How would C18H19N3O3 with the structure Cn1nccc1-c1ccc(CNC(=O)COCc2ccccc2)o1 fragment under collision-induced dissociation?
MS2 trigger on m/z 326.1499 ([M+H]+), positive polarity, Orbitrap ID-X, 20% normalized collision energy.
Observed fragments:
91.0540 (170) [C7H7+] 161.0708 (238) [C9H9N2O+] 239.1178 (33) 251.1180 (52) 326.1497 (999) [C18H20N3O3+]
